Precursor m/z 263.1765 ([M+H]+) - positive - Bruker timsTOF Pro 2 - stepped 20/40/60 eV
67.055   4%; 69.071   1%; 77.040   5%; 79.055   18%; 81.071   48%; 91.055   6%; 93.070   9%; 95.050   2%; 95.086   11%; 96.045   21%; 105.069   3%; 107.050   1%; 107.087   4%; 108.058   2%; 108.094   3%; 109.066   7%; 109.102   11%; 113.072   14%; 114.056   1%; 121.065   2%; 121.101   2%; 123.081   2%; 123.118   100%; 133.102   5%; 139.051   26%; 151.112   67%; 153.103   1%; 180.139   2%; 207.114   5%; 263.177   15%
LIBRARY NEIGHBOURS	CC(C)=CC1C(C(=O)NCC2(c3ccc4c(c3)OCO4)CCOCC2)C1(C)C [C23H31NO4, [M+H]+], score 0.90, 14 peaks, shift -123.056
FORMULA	C15H22N2O2
FRAGMENTS	151.112 C10H15O+; 139.051 C6H7N2O2+; 123.118 C9H15+; 96.045 C5H6NO+; 81.071 C6H9+
SMILES	CC(C)=CC1C(C(=O)NCc2cc(C)on2)C1(C)C
NAME	2,2-dimethyl-N-[(5-methyl-1,2-oxazol-3-yl)methyl]-3-(2-methylprop-1-en-1-yl)cyclopropane-1-carboxamide
